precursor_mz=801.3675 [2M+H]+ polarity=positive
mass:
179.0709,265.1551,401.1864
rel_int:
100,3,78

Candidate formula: C22H25FN2O4. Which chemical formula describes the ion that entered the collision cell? C44H51F2N4O8+. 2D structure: COc1cc(C(=O)N2CCN(C(=O)Cc3ccc(F)cc3)CC2)cc(OC)c1C. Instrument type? Bruker timsTOF Pro 2. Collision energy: 20/40/60 eV combined. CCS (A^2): 282.4.
